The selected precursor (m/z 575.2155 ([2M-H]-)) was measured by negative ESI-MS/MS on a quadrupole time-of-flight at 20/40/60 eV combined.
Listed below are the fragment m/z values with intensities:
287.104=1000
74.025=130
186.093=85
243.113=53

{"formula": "C15H16N2O4", "precursor_ion": "C30H31N4O8-", "fragments": "287.104 C15H15N2O4-; 243.113 C14H15N2O2-; 186.093 C12H12NO-; 74.025 C2H4NO2-", "smiles": "Cc1nc(CCC(=O)NCC(=O)O)oc1-c1ccccc1"}
